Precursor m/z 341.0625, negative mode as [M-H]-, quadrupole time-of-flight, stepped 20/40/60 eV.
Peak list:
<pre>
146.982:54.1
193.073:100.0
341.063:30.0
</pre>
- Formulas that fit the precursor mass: C14H13ClF2N4O2 (+0.8 ppm), C16H13F3O5 (-5.1 ppm), C6H18Cl2F2N8S (-6.6 ppm); 113 CHNOPSFCl formulas within 10 ppm
- Formula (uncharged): C14H13ClF2N4O2
- What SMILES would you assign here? C(NC(=O)c1c(F)ccc(F)c1Cl)C1CCOC1c1ncn[nH]1
